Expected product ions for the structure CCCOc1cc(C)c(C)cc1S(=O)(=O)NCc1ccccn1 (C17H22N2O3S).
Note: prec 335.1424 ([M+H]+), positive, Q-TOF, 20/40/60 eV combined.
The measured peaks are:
91.0549 19
92.0538 31
125.0423 9
141.0374 25
153.0374 11
169.0321 49
171.0231 93
335.1430 100
